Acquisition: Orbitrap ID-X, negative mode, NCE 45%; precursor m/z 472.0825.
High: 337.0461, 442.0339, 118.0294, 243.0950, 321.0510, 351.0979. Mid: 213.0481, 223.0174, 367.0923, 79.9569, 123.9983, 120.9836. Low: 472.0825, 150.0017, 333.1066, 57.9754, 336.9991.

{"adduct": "[M-H]-", "formula": "C22H23N3O3S3", "smiles": "O=C(C)NS(=O)(=O)c1ccc(N=c2ssc3c2-c2cc(C)ccc2N(C)C3(C)C)cc1", "name": "N-[4-[(4,4,5,8-tetramethyldithiolo[3,4-c]quinolin-1-ylidene)amino]phenyl]sulfonylacetamide"}
